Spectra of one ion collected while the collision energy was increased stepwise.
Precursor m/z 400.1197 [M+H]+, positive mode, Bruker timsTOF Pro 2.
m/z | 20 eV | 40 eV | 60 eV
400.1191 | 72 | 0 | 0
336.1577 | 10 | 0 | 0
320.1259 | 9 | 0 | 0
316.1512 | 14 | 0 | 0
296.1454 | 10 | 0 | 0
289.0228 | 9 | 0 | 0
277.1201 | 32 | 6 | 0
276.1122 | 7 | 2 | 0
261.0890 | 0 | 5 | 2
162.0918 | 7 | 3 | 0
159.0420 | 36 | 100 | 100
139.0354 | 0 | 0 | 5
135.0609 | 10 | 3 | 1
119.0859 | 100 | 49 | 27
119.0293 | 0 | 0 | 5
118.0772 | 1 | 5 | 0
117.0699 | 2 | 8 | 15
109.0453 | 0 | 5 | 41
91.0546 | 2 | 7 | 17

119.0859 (C9H11+) is most intense at low collision energy but is overtaken by 159.0420 (C8H6F3+) at high collision energy.
Peak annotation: 159.0420 C8H6F3+, 119.0859 C9H11+, 117.0699 C9H9+, 109.0453 C7H6F+, 91.0546 C7H7+. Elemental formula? C19H20F3NO3S. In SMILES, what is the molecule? Cc1ccccc1CCNC(=O)CS(=O)(=O)Cc1ccc(C(F)(F)F)cc1.
